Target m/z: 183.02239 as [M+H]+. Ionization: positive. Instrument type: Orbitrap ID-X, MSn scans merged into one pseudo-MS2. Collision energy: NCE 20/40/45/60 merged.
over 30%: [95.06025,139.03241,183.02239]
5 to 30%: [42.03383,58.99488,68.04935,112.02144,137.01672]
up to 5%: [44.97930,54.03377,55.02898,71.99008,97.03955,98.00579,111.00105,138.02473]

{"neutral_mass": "182.0150", "precursor_ion": "C7H7N2O2S+", "fragments": "139.03241 C6H7N2S+, 138.02473 C6H6N2S+, 137.01672 C6H5N2S+", "formula": "C7H6N2O2S", "rdbe": "6", "class": "Imidazothiazoles", "smiles": "Cc1nc2sccn2c1C(=O)O"}
